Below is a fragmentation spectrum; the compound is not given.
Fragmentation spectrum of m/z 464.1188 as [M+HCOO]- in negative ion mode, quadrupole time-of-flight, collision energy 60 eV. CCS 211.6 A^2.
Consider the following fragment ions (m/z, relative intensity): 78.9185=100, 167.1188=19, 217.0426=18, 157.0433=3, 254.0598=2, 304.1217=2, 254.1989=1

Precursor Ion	C21H27BrN3O4-
Diagnostic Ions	78.9185 = bromide
Formula	C20H26BrN3O2
Smiles	O=C(NCC1(c2cccc(Br)c2)CC1)NC1CCN(C(=O)C2CC2)CC1
